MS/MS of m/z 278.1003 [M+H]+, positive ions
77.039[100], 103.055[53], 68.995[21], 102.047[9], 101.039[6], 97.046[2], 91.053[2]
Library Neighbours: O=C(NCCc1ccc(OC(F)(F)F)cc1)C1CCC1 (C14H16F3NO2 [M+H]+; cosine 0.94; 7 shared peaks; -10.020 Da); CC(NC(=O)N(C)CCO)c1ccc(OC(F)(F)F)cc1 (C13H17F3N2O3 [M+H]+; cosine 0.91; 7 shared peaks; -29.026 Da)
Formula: C12H14F3NO3
Diagnostic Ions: 77.039 = phenyl
Smiles: COCC(=O)NC(C)c1ccc(OC(F)(F)F)cc1
Instrument: Bruker timsTOF Pro 2
Collision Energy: 60 eV
Ccs: 158.6
